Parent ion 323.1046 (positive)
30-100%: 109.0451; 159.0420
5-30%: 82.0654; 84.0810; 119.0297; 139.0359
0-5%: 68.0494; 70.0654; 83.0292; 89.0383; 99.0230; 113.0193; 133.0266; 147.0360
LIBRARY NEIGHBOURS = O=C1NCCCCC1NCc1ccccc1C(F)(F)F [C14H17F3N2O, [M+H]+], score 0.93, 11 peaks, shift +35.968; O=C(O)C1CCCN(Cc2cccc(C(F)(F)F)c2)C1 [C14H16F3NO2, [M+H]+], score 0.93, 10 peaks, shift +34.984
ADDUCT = [M+H]+
NEUTRAL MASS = 322.0963
CANDIDATE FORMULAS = C13H17F3N2O2S (+3.2 ppm), C9H16FN6O4P (+5.8 ppm), C16H14N6S (-8.5 ppm), C18H17F3S (-9.3 ppm), C12H16F6O3 (-9.4 ppm); 69 CHNOPSFCl formulas within 10 ppm
FORMULA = C13H17F3N2O2S
PRECURSOR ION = C13H18F3N2O2S+
FRAGMENTS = 159.0420 C8H6F3+; 139.0359 C8H5F2+; 84.0810 C5H10N+
SMILES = C1CC(CN)N(S(=O)(=O)c2cc(C(F)(F)F)ccc2C)C1
INSTRUMENT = Bruker timsTOF Pro 2
COLLISION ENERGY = 60 eV
CCS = 172.5
